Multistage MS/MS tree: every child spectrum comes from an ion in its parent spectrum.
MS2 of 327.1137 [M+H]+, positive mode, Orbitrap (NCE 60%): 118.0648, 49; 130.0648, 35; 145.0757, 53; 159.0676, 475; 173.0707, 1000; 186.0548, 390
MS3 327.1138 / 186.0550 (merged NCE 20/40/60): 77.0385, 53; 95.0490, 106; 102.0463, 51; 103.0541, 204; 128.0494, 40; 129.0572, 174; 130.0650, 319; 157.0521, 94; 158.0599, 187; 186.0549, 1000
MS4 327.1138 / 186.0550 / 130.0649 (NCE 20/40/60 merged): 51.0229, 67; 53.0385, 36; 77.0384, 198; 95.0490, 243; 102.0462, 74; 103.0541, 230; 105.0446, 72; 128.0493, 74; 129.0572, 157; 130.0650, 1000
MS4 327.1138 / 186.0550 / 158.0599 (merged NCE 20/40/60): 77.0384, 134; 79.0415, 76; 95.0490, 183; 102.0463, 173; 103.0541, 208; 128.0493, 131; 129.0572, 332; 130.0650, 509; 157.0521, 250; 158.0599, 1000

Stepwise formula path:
C18H16FN2O3+, minus C7H8FNO gives C11H8NO2+, minus C2O2 gives C9H8N+
C18H16FN2O3+, minus C7H8FNO gives C11H8NO2+, minus CO gives C10H8NO+
Chemical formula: C18H15FN2O3. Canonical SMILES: O=C(COc1ccc(F)cc1)NCc1ccnc(-c2ccco2)c1.
